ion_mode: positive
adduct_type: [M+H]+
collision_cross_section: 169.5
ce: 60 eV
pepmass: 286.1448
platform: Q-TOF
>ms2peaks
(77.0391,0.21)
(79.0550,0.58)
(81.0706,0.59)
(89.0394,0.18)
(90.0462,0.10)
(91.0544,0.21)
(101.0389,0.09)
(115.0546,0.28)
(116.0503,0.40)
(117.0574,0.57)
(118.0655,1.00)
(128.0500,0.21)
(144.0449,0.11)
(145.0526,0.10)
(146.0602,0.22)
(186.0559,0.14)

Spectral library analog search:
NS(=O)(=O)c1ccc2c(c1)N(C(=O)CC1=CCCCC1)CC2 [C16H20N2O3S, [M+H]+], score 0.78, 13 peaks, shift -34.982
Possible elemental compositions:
C12H22F3NOS (+0.4 ppm), C8H21FN5O3P (+3.2 ppm), C17H19NO3 (+3.6 ppm), C14H23NO3S (-8.2 ppm); 23 CHNOPSFCl formulas within 10 ppm
Predicted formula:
C17H19NO3
Note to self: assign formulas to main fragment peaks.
118.0655 C8H8N+, 81.0706 C6H9+, 79.0550 C6H7+
What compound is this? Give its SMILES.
COC(=O)c1ccc2c(c1)CCN2C(=O)C1CC=CCC1
